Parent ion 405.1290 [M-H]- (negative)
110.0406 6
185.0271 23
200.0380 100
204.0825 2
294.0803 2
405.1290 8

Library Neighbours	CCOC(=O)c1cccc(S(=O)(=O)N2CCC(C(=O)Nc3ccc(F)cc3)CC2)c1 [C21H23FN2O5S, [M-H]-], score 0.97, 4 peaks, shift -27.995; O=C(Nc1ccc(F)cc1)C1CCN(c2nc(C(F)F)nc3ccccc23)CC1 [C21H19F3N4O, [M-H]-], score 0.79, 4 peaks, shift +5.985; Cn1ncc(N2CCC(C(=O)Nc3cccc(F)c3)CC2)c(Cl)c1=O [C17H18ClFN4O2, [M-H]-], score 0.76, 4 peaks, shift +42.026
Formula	C20H23FN2O4S
Fragments	200.0380 C8H10NO3S-; 185.0271 C8H9O3S-; 110.0406 C6H5FN-
Smiles	CCOc1cccc(S(=O)(=O)N2CCC(C(=O)Nc3ccc(F)cc3)CC2)c1
Instrument	Orbitrap ID-X
Collision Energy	30% (normalized)
